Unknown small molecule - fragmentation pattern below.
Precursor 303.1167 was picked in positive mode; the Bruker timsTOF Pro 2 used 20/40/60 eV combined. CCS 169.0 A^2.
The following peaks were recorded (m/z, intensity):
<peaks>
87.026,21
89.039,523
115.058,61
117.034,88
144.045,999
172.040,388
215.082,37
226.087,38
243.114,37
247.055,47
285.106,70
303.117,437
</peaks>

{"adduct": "[M+H]+", "formula": "C16H18N2O2S", "smiles": "CC1(C)CN(C(=O)c2cc3ccccc3c(=O)[nH]2)CCS1"}
